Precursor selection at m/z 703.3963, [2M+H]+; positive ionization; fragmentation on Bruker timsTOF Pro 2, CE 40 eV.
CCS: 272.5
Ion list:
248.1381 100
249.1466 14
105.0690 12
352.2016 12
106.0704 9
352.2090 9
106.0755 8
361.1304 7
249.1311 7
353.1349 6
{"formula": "C21H25N3O2", "fragments": "352.2016 C21H26N3O2+, 248.1381 C13H18N3O2+, 105.0690 C8H9+", "groups": "amide; aniline nitrogen; benzene ring; piperazine", "smiles": "CC(c1ccccc1)N(C)C(=O)C(=O)N1CCN(c2ccccc2)CC1"}
